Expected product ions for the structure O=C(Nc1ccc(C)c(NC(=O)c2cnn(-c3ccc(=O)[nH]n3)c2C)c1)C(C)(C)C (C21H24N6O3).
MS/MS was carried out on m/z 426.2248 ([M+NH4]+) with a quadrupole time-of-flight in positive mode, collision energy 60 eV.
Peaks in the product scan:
- above 30% of base peak: 203.0574 [C9H7N4O2+] / 148.0521
- 5-30%: 136.0493 / 92.0507 / 120.0688 [C7H8N2+] / 134.0496 / 122.0376
Ion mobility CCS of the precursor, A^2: 217.9
